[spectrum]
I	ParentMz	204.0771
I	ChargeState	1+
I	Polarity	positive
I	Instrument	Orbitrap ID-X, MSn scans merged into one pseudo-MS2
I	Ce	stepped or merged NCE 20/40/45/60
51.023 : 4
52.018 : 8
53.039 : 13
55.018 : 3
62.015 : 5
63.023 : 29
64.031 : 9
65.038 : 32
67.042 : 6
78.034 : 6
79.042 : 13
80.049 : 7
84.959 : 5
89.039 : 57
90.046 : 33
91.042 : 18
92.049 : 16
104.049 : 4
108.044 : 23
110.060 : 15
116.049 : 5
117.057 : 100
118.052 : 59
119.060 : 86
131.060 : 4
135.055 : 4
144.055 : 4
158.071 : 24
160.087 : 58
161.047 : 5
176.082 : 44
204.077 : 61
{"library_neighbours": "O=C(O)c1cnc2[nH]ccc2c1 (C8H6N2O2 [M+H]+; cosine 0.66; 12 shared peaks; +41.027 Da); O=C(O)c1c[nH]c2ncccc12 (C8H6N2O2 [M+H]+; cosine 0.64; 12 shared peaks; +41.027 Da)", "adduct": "[M+H]+", "formula": "C10H9N3O2", "neutral_losses": "CO (carbon monoxide) to 176.082, CO2 (carbon dioxide) to 160.087", "smiles": "Cn1cc(-c2cncc(C(=O)O)c2)cn1", "name": "5-(1-methyl-1H-pyrazol-4-yl)pyridine-3-carboxylic acid"}
